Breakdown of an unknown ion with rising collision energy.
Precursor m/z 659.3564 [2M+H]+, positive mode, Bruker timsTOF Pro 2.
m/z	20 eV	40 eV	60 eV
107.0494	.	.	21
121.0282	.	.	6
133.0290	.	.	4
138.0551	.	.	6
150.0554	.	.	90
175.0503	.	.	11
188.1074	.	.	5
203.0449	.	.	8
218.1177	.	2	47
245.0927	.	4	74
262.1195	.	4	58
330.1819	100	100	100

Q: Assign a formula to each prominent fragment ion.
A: 330.1819 C18H24N3O3+; 262.1195 C13H16N3O3+; 245.0927 C13H13N2O3+; 218.1177 C13H16NO2+; 175.0503 C9H7N2O2+; 150.0554 C8H8NO2+; 107.0494 C7H7O+
Q: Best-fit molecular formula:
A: C18H23N3O3
Q: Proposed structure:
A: C1CCC(NC(=O)c2ccc(OCc3nc(C(C)C)no3)cc2)C1
